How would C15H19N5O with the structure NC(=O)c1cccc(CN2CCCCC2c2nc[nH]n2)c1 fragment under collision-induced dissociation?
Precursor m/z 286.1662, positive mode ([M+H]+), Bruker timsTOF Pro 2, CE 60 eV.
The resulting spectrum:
m/e;Relative intensity
134.0604;999
106.0653;738
79.0544;335
77.0387;291
116.0496;103
78.0337;80
92.0498;64
91.0546;64
107.0497;53
105.0574;46
80.0491;45
89.0383;37
104.0504;28
Collision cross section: 165.6
